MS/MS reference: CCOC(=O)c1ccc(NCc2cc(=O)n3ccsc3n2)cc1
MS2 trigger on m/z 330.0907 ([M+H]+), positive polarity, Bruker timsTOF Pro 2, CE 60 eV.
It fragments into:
strong (>30%): 120.0449 [C7H6NO+] 137.0171 [C6H5N2S+]
medium (5-30%): 77.0389 [C6H5+] 92.0498 [C6H6N+] 101.0175 103.0544 [C8H7+] 106.0653 [C7H8N+] 111.0015 125.0174 [C5H5N2S+] 128.0503 129.0571 130.0653 [C9H8N+] 137.0476 [C7H7NO2+] 150.0552 [C8H8NO2+] 174.0553 175.0518
Collision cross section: 183.3
